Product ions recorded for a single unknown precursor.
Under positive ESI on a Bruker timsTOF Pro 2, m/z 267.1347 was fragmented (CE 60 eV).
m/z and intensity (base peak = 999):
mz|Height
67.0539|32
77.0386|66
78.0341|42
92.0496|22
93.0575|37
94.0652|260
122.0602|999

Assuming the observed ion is [M+H]+, M is 267.1347 - 1.0073 = 266.1274 Da.
At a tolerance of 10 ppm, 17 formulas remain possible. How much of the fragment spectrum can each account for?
C14H14N6 -2.1 ppm, 100%
C13H18N2O4 +2.9 ppm, 100%
C11H15FN6O -6.4 ppm, 100%
C14H19FN2S +8.0 ppm, 31%
C13H19ClN4 -9.0 ppm, 100%
Fragment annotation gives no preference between C13H18N2O4 and C14H14N6; C13H18N2O4 is the formula (+2.9 ppm, RDBE 6).
The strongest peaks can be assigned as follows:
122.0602 C7H8NO+, loss of C6H11NO3
94.0652 C6H8N+, loss of C7H11NO4
93.0575 C6H7N+, loss of C7H12NO4
78.0341 C5H4N+, loss of C8H15NO4
77.0386 C6H5+, loss of C7H14N2O4
67.0539 C5H7+, loss of C8H12N2O4
Solution: 2-[4-(1,5-dimethyl-1H-pyrrole-2-carbonyl)morpholin-3-yl]acetic acid (C13H18N2O4), SMILES C1COCC(CC(=O)O)N1C(=O)c1ccc(C)n1C.
